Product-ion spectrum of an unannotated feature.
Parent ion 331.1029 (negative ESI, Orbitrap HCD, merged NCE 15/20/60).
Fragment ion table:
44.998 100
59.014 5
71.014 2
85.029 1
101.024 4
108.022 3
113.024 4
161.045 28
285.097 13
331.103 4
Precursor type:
[M+HCOO]-
What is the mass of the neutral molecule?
286.1053
Precursor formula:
C14H19O9-
Peak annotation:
285.097 C13H17O7-, 161.045 C6H9O5-, 113.024 C5H5O3-, 59.014 C2H3O2-, 44.998 CHO2-
m/z 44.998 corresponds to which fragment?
CHO2-
So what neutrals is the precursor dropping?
CH2O2 (formic acid from the adduct) to 285.097
Key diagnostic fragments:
113.024 = hexuronic-acid or hexose ring fragment; 59.014 = acetate or sugar cross-ring ion
Formula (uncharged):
C13H18O7
Unsaturation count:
5
Chemical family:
Organooxygen compounds
How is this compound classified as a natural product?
Shikimates and Phenylpropanoids; Phenylpropanoids (C6-C3)
Q: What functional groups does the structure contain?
alcohol, methoxy, glycoside, benzene ring
Molecular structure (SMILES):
COc1ccc(OC2OC(CO)C(O)C(O)C2O)cc1
Exam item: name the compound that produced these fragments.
Methylarbutin
Which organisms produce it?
Arctostaphylos uva-ursi
